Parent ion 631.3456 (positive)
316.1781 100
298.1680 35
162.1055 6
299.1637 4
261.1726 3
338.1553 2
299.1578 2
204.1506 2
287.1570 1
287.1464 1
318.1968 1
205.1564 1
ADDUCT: [2M+H]+
FORMULA: C16H21N5O2
FRAGMENTS: 316.1781 C16H22N5O2+; 298.1680 C16H20N5O+
SMILES: c1(C)cccnc1C(=O)NCC1CC(c2nncn2C)CC1O
INSTRUMENT: Bruker timsTOF Pro 2
COLLISION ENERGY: 40 eV
CCS: 244.1
